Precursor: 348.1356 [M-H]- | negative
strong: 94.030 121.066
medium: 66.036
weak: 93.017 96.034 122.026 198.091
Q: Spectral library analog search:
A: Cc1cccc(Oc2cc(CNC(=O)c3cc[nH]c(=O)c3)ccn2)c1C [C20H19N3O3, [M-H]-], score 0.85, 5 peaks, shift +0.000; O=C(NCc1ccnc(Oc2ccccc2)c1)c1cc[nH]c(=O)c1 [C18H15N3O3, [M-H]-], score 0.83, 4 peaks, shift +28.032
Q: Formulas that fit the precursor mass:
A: C20H19N3O3 (+0.7 ppm), C19H24ClNO3 (-4.6 ppm), C11H26Cl2FN5O2 (-5.4 ppm), C11H24N7O2PS (-6.0 ppm), C10H22F3N5O3S (+9.5 ppm); 65 CHNOPSFCl formulas within 10 ppm
Q: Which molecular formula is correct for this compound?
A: C20H19N3O3
Q: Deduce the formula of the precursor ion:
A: C20H18N3O3-
Q: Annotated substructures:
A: amide; benzene ring; pyridine
Q: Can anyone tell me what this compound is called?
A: N-{[2-(3,4-dimethylphenoxy)pyridin-4-yl]methyl}-2-oxo-1,2-dihydropyridine-4-carboxamide
Q: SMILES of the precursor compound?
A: C(NC(=O)c1cc[nH]c(=O)c1)c1ccnc(Oc2ccc(C)c(C)c2)c1
Q: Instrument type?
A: Bruker timsTOF Pro 2
Q: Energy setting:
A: 60 eV
Q: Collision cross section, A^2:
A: 180.1
